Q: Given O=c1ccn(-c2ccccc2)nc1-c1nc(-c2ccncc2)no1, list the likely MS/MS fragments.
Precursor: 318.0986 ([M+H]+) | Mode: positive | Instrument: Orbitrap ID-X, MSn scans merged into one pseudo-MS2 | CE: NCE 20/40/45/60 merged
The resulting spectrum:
318.0985:100 "C17H12N5O2+"|121.0394:75|173.0458:41|79.0415:17 "C5H5N+"|105.0446:13|198.0661:9|171.0553:9 "C10H7N2O+"|52.0307:8
